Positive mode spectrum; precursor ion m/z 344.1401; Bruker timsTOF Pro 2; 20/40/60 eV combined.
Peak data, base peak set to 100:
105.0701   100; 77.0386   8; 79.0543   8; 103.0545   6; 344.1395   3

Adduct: [M+H]+
Precursor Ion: C21H18N3O2+
Diagnostic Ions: 77.0386 = phenyl
Formula: C21H17N3O2
Smiles: Cc1ccc(Cn2cccc(NC(=O)c3cccc(C#N)c3)c2=O)cc1
